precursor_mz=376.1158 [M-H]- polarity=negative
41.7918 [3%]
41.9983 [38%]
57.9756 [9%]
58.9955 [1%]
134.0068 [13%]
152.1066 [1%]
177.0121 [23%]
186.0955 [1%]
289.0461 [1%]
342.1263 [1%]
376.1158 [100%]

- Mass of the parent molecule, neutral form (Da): 377.1232
- Molecular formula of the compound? C18H23N3O2S2
- Any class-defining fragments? 41.9983 = cyanate
- Proposed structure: O=C(NCC1(N2CCOCC2)CCSCC1)c1ccc2ncsc2c1
- Which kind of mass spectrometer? Orbitrap ID-X, MSn scans merged into one pseudo-MS2
- CE: NCE 20/40/45/60 merged
